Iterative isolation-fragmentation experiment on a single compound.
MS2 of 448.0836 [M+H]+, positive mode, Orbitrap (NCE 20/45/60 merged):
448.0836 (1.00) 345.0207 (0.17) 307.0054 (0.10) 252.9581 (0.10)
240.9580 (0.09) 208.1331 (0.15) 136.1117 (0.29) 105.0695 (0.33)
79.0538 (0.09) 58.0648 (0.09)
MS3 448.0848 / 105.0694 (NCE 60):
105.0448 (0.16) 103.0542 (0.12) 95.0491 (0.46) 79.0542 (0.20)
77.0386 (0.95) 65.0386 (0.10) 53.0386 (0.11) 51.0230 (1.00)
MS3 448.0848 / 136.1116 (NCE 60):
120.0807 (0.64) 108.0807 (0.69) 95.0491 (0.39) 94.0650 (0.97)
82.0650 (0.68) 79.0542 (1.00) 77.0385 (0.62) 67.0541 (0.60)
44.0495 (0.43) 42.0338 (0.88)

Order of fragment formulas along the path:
C18H22BrF3N3O2+, minus C10H13BrF3N3O2 gives C8H9+
C18H22BrF3N3O2+, minus C9H8BrF3N2O2 gives C9H14N+
1. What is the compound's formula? C18H21BrF3N3O2
2. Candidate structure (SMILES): C1(C)OC2(CC3CCC(C2)N3c2ncc(C(F)(F)F)cc2Br)CN(C)C1=O
